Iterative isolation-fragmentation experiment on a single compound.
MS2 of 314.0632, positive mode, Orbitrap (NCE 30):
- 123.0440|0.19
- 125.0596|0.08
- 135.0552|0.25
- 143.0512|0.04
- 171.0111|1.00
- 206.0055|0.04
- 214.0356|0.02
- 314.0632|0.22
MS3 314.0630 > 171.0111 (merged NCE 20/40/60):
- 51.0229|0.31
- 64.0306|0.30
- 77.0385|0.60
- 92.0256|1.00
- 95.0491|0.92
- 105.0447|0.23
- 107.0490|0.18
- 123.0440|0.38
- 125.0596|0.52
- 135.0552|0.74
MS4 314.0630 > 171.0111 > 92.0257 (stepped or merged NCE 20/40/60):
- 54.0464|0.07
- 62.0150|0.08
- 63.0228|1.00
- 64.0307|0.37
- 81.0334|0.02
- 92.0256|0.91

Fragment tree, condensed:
C12H16N3O3S2+ -(C5H9N3S)-> C7H7O3S+ -(CH3O2S)-> C6H4O+
Precursor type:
[M+H]+
Proposed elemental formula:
C12H15N3O3S2
Q: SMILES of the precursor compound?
s1c(NS(=O)(=O)c2ccc(OC)cc2)nnc1C(C)C
What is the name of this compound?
N-(5-isopropyl-1,3,4-thiadiazol-2-yl)-4-methoxybenzenesulfonamide
